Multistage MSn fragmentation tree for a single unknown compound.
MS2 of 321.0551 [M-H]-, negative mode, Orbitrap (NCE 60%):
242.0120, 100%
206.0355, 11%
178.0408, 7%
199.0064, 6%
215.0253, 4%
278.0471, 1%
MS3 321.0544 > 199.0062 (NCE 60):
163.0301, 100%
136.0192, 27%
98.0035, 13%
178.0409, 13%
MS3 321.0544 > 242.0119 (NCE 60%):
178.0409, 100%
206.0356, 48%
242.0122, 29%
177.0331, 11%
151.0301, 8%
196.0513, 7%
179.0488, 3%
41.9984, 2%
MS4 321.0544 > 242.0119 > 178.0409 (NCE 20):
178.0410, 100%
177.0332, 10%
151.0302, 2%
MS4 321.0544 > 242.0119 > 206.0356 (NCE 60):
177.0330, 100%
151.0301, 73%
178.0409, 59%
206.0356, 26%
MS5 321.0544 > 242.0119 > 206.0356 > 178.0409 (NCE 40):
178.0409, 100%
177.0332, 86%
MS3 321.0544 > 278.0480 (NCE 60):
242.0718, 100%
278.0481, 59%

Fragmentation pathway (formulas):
C17H10ClN4O- -(C6H6N2O)-> C11H4ClN2-
C17H10ClN4O- -(C5H5N)-> C12H5ClN3O- -(CHClO)-> C11H4N3-
C17H10ClN4O- -(C5H5N)-> C12H5ClN3O- -(ClH)-> C12H4N3O- -(CO)-> C11H4N3-
C17H10ClN4O- -(CHNO)-> C16H9ClN3-
Molecular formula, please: C17H11ClN4O
Compound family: Organoheterocyclic compounds > Indoles and derivatives > Pyridoindoles
Propose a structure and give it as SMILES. c1c(Cl)cc2c([nH]c3cnccc32)c1NC(=O)c1cccnc1
